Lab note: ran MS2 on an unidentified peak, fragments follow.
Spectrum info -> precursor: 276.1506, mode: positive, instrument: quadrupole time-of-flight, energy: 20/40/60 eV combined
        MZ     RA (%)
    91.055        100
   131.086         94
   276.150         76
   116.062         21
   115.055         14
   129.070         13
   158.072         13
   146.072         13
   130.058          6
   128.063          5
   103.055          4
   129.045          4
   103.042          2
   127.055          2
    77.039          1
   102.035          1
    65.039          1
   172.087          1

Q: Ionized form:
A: [M+H]+
Q: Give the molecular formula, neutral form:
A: C18H17N3
Q: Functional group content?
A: aniline nitrogen; benzene ring; pyrimidine
Q: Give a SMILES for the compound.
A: c1ccc(C(Nc2ncnc3ccccc23)C2CC2)cc1
